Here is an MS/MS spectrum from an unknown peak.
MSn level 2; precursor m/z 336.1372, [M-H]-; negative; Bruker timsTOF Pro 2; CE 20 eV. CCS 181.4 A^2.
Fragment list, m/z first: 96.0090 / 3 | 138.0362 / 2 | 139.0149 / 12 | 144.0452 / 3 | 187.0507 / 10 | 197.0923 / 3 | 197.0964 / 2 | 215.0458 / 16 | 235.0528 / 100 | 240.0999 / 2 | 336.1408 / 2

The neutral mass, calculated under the [M-H]- assumption, is 336.1372 + 1.0073 = 337.1445 Da.
Of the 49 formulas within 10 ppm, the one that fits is C16H20FN3O4 (+2.1 ppm, RDBE 8).
What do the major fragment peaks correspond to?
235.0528 C11H8FN2O3-, loss of C5H11NO
215.0458 C11H7N2O3-, loss of C5H12FNO
197.0923 C9H13N2O3-, loss of C7H6FNO
187.0507 C10H7N2O2-, loss of C6H12FNO2
144.0452 C9H6NO-, loss of C7H13FN2O3
139.0149 C5H3N2O3-, loss of C11H16FNO
96.0090 C4H2NO2-, loss of C12H17FN2O2
Suggested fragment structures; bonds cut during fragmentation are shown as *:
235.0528 *C(=O)C(CC(N)=O)NC(=O)c1ccccc1F
215.0458 *C(=O)C(CC(N)=O)NC(=O)c1ccccc1*
197.0923 *C(CC(N)=O)C(=O)N1CC(OCC)C1
187.0507 *c1ccccc1C(=O)NC(*)CC(N)=O
ID: CCOC1CN(C(=O)C(CC(N)=O)NC(=O)c2ccccc2F)C1  FORMULA: C16H20FN3O4
